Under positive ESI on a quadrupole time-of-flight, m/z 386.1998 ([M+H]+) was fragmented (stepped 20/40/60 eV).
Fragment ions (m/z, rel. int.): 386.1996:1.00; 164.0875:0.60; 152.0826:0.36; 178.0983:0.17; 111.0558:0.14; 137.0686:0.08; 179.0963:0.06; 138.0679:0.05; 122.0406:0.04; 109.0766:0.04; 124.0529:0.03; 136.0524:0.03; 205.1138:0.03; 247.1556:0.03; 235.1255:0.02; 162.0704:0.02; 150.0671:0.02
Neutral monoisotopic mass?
385.1914
What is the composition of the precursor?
C20H25FN5O2+
Exercise: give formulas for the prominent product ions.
164.0875 C10H11FN+; 122.0406 C7H5FN+; 111.0558 C5H7N2O+
Calculated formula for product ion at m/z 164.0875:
C10H11FN+
Precursor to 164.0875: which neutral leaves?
C10H14N4O2
State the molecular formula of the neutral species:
C20H24FN5O2
Note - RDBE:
11
Present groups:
lactam, methoxy, tertiary amine, benzene ring, piperazine, pyrimidine, aryl fluoride
Annotation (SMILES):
COc1cc(N2CCN(C3CCCN(c4cccc(F)c4)C3=O)CC2)ncn1
Compound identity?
1-(3-fluorophenyl)-3-[4-(6-methoxypyrimidin-4-yl)piperazin-1-yl]piperidin-2-one
